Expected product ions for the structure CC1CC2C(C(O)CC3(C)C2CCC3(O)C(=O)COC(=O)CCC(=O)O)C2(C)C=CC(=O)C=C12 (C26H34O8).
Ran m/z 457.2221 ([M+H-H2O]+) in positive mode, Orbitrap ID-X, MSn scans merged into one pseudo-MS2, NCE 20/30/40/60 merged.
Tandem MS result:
add_peak(161.096, 100)  add_peak(253.158, 88)  add_peak(135.080, 70)  add_peak(165.070, 49)  add_peak(91.054, 40)  add_peak(251.143, 40)  add_peak(101.023, 33)  add_peak(121.064, 32)  add_peak(115.054, 32)  add_peak(211.111, 26)  add_peak(105.070, 25)  add_peak(321.185, 23)
